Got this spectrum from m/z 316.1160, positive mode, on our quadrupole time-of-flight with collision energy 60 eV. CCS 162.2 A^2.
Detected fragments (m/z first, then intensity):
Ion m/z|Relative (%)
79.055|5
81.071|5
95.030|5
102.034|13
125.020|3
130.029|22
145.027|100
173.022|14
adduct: [M+H]+
neutral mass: 315.1082
precursor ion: C15H17F3NO3+
fragments: 173.022 C8H4F3O+, 145.027 C7H4F3+, 125.020 C7H3F2+, 102.034 C7H4N+, 81.071 C6H9+
formula: C15H16F3NO3
rdbe: 7
groups: carboxylic acid, amide, benzene ring, trifluoromethyl
smiles: O=C(NC1CCC(C(=O)O)CC1)c1ccccc1C(F)(F)F
